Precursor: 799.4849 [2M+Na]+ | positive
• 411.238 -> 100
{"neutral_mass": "388.2474", "formula": "C21H32N4O3", "fragments": "411.238 C21H32N4NaO3+", "instrument": "Bruker timsTOF Pro 2", "collision_energy": "40 eV", "ccs": "278.4"}
